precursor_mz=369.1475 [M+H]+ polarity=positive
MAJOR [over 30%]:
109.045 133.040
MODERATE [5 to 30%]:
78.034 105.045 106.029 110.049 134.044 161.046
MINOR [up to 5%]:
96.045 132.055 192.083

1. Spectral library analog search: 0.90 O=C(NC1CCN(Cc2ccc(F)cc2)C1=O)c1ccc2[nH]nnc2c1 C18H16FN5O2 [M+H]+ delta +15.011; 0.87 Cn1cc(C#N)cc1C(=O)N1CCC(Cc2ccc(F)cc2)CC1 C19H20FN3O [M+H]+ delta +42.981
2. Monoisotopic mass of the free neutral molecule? 368.1397
3. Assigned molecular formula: C18H17FN6O2
4. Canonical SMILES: Cn1nnc2cc(C(=O)NC3CCN(Cc4ccc(F)cc4)C3=O)cnc21
5. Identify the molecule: N-{1-[(4-fluorophenyl)methyl]-2-oxopyrrolidin-3-yl}-3-methyl-3H-[1,2,3]triazolo[4,5-b]pyridine-6-carboxamide
6. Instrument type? Bruker timsTOF Pro 2
7. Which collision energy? 40 eV
8. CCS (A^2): 192.5
